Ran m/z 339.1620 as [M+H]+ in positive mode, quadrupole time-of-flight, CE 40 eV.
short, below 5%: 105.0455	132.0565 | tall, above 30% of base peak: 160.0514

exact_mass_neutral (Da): 338.1543. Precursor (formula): C19H20FN4O+. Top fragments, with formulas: 160.0514 C8H6N3O+. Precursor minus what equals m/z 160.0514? C11H14FN. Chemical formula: C19H19FN4O. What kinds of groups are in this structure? amide, benzene ring, pyrrolidine, pyrazole, pyrimidine, aryl fluoride. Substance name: 2-[(3-fluorophenyl)methyl]-1-{5-methylpyrazolo[1,5-a]pyrimidine-3-carbonyl}pyrrolidine. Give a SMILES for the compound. Cc1ccn2ncc(C(=O)N3CCCC3Cc3cccc(F)c3)c2n1.
